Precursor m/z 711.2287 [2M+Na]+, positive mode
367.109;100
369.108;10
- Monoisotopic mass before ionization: 344.1195
- Formula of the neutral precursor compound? C18H20N2O3S
- Which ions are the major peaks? 367.109 C18H20N2NaO3S+
- Which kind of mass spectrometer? Bruker timsTOF Pro 2
- Which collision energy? 60 eV
- CCS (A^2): 248.6
